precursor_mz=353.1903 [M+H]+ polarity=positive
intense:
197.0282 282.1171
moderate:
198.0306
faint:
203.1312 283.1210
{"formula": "C18H28N2O3S", "neutral_losses": "C4H9N (pyrrolidine) to 282.1171", "smiles": "C(CCN1CCCC1)N(CC)C(=O)c1ccc(C)c(S(C)(=O)=O)c1", "instrument": "Bruker timsTOF Pro 2", "collision_energy": "40 eV", "ccs": "187.4"}
